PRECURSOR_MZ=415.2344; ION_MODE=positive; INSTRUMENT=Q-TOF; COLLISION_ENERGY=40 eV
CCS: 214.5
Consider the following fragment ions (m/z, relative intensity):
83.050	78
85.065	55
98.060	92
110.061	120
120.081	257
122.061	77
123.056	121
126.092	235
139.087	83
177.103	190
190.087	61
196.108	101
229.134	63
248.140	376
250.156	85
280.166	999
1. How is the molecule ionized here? [M+H]+
2. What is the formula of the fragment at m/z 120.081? C8H10N+
3. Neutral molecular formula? C22H30N4O4
4. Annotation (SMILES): COC1(c2nc(C3CCOCC3)no2)CCN(CC(=O)N(C)c2ccccc2)CC1
5. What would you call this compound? 2-{4-methoxy-4-[3-(oxan-4-yl)-1,2,4-oxadiazol-5-yl]piperidin-1-yl}-N-methyl-N-phenylacetamide
